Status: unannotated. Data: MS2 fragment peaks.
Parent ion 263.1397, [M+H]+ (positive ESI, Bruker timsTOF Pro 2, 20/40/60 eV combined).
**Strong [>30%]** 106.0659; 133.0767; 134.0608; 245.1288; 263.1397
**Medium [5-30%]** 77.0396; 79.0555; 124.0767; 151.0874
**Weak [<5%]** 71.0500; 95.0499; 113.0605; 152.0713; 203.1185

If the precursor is [M+H]+, then M = 263.1397 - 1.0073 = 262.1324 Da.
The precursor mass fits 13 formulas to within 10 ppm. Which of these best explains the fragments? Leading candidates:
C14H18N2O3 +2.6 ppm, 100%
C8H19N6O2P +6.5 ppm, 76%
C7H15FN8O2 +8.5 ppm, 100%
Tied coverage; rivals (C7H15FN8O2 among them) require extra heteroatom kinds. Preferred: C14H18N2O3, +2.6 ppm, RDBE 7.
Subformula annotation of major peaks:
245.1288 C14H17N2O2+, loss of water (H2O)
151.0874 C8H11N2O+, loss of C6H8O2
134.0608 C8H8NO+, loss of C6H11NO2
133.0767 C8H9N2+, loss of C6H10O3
124.0767 C7H10NO+, loss of C7H9NO2
106.0659 C7H8N+, loss of C7H11NO3
79.0555 C6H7+, loss of C8H12N2O3
77.0396 C6H5+, loss of C8H14N2O3
Best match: 2-[3-(4,6-dimethylpyridine-2-amido)cyclobutyl]acetic acid (C14H18N2O3), SMILES Cc1cc(C)nc(C(=O)NC2CC(CC(=O)O)C2)c1
